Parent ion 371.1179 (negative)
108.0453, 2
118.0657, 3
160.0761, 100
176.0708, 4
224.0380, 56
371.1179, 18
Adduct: [M-H]-
Molecular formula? C18H20N4O3S
Enter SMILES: c12cc(S(=O)(=O)Nc3cnc(C)nc3C3CC3)ccc1NC(=O)CCC2
Instrument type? Orbitrap ID-X
CE: NCE 45%
